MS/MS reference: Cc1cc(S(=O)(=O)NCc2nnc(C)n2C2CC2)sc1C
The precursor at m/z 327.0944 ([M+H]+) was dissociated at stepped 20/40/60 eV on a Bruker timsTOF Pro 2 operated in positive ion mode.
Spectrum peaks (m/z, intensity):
MZ;rel_int
67.054;8
68.050;3
84.056;3
96.056;5
99.026;13
111.027;14
124.087;6
127.022;20
136.087;45
137.042;4
151.098;5
153.114;6
174.989;14
215.061;25
263.133;3
298.069;4
327.095;100
